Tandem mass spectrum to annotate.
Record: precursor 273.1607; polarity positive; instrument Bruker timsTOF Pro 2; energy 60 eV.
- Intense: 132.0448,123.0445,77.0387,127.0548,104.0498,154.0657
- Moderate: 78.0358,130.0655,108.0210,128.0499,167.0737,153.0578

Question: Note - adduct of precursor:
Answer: [M+H]+
Question: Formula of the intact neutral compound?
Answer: C16H20N2O2
Question: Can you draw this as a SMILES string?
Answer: CCNCc1ccccc1NC(=O)c1ccc(CC)o1
